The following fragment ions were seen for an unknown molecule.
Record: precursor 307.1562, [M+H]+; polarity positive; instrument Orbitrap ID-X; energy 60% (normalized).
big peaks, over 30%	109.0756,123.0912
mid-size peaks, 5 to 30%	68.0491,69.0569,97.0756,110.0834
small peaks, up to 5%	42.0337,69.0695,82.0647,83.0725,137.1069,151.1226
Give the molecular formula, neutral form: C17H23ClN2O. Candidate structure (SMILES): Cc1ccc(OCCCCCc2c(C)n[nH]c2C)c(Cl)c1.
